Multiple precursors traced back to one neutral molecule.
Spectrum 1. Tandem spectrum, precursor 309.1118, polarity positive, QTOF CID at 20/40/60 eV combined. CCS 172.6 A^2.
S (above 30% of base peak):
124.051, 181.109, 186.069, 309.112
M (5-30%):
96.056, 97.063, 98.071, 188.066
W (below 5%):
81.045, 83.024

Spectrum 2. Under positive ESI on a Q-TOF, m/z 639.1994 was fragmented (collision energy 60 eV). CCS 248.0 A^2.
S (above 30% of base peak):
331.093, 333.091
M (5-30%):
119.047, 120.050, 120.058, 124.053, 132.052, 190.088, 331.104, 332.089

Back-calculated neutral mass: 308.1045 from 309.1118 as [M+H]+, 308.1051 from 639.1994 as [2M+Na]+.
1. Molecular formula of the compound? C14H17ClN4O2
2. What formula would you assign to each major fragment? from the [2M+Na]+ precursor, 331.093 C14H17ClN4NaO2+
3. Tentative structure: n1c(NC(=O)NCC(C)Oc2ccc(Cl)cc2)ccn1C
